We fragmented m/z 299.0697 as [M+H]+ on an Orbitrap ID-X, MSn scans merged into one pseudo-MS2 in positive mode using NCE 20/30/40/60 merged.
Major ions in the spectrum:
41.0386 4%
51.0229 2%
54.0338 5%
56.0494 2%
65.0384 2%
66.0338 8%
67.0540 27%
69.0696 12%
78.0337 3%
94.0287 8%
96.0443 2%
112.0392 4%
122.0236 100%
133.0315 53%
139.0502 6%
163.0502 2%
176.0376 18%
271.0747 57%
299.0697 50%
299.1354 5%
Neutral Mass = 298.0623
Formula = C12H14N2O5S
Fragments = 271.0747 C11H15N2O4S+, 176.0376 C6H10NO3S+, 133.0315 C5H9O2S+, 122.0236 C6H4NO2+, 94.0287 C5H4NO+, 69.0696 C5H9+, 67.0540 C5H7+, 66.0338 C4H4N+
Neutral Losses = CO (carbon monoxide) to 271.0747
Smiles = O=C(NC1CCCS(=O)(=O)C1)c1ccc(C(=O)O)nc1
